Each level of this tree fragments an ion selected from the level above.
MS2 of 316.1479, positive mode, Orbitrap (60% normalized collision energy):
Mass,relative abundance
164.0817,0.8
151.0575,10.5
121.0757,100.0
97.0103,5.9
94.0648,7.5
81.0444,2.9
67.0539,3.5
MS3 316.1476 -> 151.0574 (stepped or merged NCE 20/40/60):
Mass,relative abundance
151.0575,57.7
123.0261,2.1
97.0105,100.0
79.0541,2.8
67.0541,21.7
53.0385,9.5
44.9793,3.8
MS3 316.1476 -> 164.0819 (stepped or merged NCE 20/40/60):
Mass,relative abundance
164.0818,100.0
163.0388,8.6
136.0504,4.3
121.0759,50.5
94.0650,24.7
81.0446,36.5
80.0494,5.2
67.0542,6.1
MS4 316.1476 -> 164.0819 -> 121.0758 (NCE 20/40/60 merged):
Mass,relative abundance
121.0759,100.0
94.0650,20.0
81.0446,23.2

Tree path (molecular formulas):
C17H22N3OS+ -(C8H11N3O)-> C9H11S+
C17H22N3OS+ -(C9H12S)-> C8H10N3O+ -(CHNO)-> C7H9N2+
{"adduct": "[M+H]+", "formula": "C17H21N3OS", "smiles": "O=C(NC1CCn2nccc2C1)C1(c2cccs2)CCCC1"}
